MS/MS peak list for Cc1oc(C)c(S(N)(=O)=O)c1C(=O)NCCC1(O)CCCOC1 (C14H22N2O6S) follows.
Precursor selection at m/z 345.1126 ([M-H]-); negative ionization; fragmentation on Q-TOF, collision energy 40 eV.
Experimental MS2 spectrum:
BEGIN PEAKS
61.9712/6
78.9736/5
79.9817/100
93.0349/7
110.0621/9
112.0406/8
136.0405/6
164.0725/4
170.0808/2
174.0231/22
264.1237/5
266.1288/4
345.1141/17
END PEAKS
